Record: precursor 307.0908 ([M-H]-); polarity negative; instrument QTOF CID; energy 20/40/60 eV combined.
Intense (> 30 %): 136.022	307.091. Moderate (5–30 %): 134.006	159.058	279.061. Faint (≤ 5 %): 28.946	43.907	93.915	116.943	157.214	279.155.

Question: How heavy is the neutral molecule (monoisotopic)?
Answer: 308.0983
Question: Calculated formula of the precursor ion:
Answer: C18H15N2OS-
Question: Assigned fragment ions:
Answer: 279.061 C16H11N2OS-; 136.022 C7H6NS-; 134.006 C7H4NS-
Question: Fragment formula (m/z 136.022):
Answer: C7H6NS-
Question: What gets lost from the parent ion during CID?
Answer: C2H4 (ethylene) to 279.061
Question: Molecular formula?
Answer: C18H16N2OS
Question: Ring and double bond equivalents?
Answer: 12
Question: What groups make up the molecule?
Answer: amide, thioether, benzene ring, indole
Question: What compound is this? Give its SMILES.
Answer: O=C(NC1CCSc2ccccc21)c1cc2ccccc2[nH]1
Question: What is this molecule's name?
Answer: N-(3,4-dihydro-2H-1-benzothiopyran-4-yl)-1H-indole-2-carboxamide
